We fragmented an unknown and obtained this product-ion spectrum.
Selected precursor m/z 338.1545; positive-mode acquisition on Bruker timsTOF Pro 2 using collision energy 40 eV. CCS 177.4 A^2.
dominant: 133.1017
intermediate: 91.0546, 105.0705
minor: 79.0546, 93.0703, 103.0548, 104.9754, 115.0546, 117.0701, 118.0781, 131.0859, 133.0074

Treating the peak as [M+H]+ leaves a neutral of 338.1545 - 1.0073 = 337.1472 Da.
Accurate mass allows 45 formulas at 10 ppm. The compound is C16H23N3O3S (+3.6 ppm, 7 rings plus double bonds).
Here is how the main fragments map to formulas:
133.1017 C10H13+, loss of C6H11N3O3S
131.0859 C10H11+, loss of C6H13N3O3S
118.0781 C9H10+, loss of C7H14N3O3S
117.0701 C9H9+, loss of C7H15N3O3S
Fragment-to-structure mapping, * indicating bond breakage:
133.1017 *c1c(C)c(C)cc(C)c1C
131.0859 *c1c(C)c(C)cc(C)c1C
It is N-[(3-ethyl-1,2,4-oxadiazol-5-yl)methyl]-N,2,3,5,6-pentamethylbenzene-1-sulfonamide, C16H23N3O3S; SMILES string CCc1noc(CN(C)S(=O)(=O)c2c(C)c(C)cc(C)c2C)n1.
